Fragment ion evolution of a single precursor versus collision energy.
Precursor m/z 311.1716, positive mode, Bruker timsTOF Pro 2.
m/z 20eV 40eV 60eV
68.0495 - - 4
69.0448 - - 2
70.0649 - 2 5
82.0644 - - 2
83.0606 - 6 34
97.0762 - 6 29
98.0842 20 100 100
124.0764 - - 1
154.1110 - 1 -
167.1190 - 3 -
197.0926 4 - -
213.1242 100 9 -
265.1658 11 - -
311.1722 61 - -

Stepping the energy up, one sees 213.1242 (C10H17N2O3+) lose its lead to 98.0842 (C5H10N2+).
Adduct	[M+H]+
Fragments	265.1658 C13H21N4O2+, 213.1242 C10H17N2O3+, 98.0842 C5H10N2+, 97.0762 C5H9N2+, 83.0606 C4H7N2+
Formula	C14H22N4O4
Smiles	CCc1nc(CN2CCN(C3(C(=O)O)CCOC3)CC2)no1
